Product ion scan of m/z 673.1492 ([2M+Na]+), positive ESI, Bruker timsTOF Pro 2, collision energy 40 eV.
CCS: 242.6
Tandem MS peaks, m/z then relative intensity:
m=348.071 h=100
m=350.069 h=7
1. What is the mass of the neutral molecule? 325.0806
2. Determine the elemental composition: C15H19NO3S2
3. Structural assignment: COc1cccc(CS(=O)(=O)Cc2csc(C(C)C)n2)c1
4. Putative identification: 4-{[(3-methoxyphenyl)methanesulfonyl]methyl}-2-(propan-2-yl)-1,3-thiazole
